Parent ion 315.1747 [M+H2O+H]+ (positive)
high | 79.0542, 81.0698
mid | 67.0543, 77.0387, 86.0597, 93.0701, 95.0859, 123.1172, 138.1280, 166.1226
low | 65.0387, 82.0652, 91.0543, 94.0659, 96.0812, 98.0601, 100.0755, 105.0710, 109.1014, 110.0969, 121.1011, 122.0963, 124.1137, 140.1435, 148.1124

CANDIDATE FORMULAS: C14H29ClO2S (-2.8 ppm), C15H24N2O2S (+3.4 ppm), C13H26FO4P (+5.4 ppm); 23 CHNOPSFCl formulas within 10 ppm
FORMULA: C15H24N2O2S
RDBE: 5
SMILES: O=C(C1CSCN1C(=O)C1CCC1)N1CCCCCC1
NAME: 1-(3-cyclobutanecarbonyl-1,3-thiazolidine-4-carbonyl)azepane
INSTRUMENT: Bruker timsTOF Pro 2
COLLISION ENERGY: 60 eV
CCS: 178.5
